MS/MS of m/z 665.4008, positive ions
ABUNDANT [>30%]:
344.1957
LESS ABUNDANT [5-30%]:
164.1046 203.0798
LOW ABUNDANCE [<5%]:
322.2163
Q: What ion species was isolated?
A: [2M+Na]+
Q: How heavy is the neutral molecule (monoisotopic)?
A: 321.2052
Q: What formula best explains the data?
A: C17H27N3O3
Q: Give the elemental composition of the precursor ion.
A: C34H54N6NaO6+
Q: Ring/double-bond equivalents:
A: 6
Q: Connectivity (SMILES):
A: CC1CC1N1CC(NC(=O)N2CCCC2C2CCCO2)CC1=O
Q: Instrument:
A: Bruker timsTOF Pro 2
Q: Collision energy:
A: 60 eV
Q: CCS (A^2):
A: 257.6
